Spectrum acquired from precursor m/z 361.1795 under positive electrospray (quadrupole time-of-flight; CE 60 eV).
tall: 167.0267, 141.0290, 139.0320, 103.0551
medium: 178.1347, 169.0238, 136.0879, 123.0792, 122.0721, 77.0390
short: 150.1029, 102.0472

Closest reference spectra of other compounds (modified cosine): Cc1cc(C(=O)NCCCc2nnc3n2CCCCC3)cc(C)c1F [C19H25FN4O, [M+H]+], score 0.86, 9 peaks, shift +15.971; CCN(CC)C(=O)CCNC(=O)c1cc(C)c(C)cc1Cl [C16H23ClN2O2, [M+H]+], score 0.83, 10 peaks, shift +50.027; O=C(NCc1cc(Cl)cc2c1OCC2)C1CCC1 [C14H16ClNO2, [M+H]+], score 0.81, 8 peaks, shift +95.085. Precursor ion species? [M+H]+. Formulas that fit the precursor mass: C19H25ClN4O (+1.5 ppm), C18H26F2O5 (-7.2 ppm), C10H26FN6O5P (+10.0 ppm); 68 CHNOPSFCl formulas within 10 ppm. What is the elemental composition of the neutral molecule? C19H25ClN4O. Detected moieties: amide, benzene ring, aryl chloride. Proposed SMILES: Cc1cc(C(=O)NCCCc2nnc3n2CCCCC3)c(C)cc1Cl.
